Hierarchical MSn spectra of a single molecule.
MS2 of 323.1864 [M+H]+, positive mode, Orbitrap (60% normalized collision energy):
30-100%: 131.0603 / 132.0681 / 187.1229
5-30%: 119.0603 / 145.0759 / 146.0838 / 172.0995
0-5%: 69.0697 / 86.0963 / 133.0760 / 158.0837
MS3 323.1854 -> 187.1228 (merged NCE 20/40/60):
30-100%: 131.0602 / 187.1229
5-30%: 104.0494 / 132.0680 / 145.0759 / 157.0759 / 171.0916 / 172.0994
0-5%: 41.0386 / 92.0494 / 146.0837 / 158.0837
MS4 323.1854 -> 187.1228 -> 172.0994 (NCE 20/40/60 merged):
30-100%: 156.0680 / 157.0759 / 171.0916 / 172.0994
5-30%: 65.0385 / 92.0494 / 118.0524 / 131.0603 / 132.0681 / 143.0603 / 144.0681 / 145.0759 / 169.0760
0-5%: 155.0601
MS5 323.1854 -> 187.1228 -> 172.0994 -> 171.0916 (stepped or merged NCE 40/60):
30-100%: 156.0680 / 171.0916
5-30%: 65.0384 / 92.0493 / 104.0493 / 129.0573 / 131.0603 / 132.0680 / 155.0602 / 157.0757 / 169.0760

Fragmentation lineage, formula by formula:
C19H23N4O+ -(C7H8N2O)-> C12H15N2+ -(CH3)-> C11H12N2+ -(H)-> C11H11N2+
So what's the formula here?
C19H22N4O
Assigned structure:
CCC(C)C(NC(=O)Nc1ccccc1)c1nc2ccccc2[nH]1
